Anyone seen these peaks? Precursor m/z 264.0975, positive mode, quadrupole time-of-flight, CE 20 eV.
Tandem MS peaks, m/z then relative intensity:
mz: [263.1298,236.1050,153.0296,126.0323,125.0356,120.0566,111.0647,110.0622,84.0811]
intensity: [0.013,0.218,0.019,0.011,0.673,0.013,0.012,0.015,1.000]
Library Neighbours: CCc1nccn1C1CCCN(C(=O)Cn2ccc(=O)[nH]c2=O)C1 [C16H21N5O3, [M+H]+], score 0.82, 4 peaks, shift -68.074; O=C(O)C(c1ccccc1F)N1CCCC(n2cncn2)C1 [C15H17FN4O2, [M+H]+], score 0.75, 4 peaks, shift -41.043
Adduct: [M+H-CH3OH]+
Formula: C13H17N3O5
Fragments: 236.1050 C11H14N3O3+, 125.0356 C5H5N2O2+, 84.0811 C5H10N+
Neutral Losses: CO (carbon monoxide) to 236.1050
Groups: ester; amide; methoxy; piperidine
Smiles: COC(=O)C1CCCCN1C(=O)C(=O)Nc1cc(C)on1
